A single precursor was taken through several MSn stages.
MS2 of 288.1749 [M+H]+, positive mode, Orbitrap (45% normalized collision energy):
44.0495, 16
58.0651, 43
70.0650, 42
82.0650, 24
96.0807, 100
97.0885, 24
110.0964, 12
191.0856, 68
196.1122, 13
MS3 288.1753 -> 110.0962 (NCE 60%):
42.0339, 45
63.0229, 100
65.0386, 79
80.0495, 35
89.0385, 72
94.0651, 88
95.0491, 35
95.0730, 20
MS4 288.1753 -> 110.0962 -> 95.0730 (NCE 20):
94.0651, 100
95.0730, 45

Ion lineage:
C21H22N+ -(C14H10)-> C7H12N+ -(CH3)-> C6H9N+
formula	C21H21N
class	Benzenoids > Dibenzocycloheptenes
smiles	CN1CCC(=C2c3ccccc3C=Cc3ccccc32)CC1
name	Cyproheptadine
